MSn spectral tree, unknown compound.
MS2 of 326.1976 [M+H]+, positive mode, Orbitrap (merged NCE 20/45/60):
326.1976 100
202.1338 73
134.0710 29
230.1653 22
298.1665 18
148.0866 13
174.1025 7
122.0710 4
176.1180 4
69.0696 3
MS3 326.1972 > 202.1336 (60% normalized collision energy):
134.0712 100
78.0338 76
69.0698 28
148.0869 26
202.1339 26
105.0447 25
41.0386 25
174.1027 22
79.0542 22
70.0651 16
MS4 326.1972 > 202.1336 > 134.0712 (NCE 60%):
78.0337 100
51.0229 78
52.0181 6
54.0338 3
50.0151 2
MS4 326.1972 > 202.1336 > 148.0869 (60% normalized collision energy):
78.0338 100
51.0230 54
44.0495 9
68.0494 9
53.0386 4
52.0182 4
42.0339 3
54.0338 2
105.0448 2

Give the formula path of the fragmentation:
C18H24N5O+ -(C6H8N2O)-> C12H16N3+ -(C5H8)-> C7H8N3+
C18H24N5O+ -(C6H8N2O)-> C12H16N3+ -(C4H6)-> C8H10N3+
Chemical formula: C18H23N5O
Report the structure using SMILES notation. c1cnc(OCC2CCN(c3cc(C4CCC4)ncn3)CC2)cn1
Molecule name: 4-cyclobutyl-6-{4-[(pyrazin-2-yloxy)methyl]piperidin-1-yl}pyrimidine
